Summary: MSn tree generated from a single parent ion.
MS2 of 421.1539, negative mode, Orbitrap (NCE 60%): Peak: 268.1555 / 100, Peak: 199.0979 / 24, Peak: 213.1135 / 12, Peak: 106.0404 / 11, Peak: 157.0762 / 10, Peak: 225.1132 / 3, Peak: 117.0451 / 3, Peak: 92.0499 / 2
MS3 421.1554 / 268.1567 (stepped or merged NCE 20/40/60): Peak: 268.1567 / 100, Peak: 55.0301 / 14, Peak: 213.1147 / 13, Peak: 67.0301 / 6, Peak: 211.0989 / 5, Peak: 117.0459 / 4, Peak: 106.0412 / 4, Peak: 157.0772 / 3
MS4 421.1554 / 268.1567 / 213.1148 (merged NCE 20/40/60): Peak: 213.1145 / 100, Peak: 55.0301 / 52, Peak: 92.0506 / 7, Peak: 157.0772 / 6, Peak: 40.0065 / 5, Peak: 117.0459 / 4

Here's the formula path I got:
C22H22ClN6O-, minus C7H4ClNO gives C15H18N5-, minus C3H5N gives C12H13N4-
adduct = [M-H]-
formula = C22H23ClN6O
smiles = Cc1cc(Nc2ccccc2)nc(N2CCN(C(=O)Nc3ccc(Cl)cc3)CC2)n1
name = N-(4-CHLOROPHENYL)-4-[4-METHYL-6-(PHENYLAMINO)PYRIMIDIN-2-YL]PIPERAZINE-1-CARBOXAMIDE
